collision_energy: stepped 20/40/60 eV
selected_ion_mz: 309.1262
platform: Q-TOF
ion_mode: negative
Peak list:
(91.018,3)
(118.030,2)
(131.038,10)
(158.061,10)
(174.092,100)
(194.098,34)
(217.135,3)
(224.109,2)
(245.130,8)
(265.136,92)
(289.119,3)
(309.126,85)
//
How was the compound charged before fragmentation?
[M-H]-
State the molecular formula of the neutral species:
C15H19FN2O4
Groups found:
carboxylic acid, amide, benzene ring, aryl fluoride
Output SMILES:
C(C)(NC(=O)c1ccc(NC(=O)CC(C)C)c(F)c1)C(=O)O
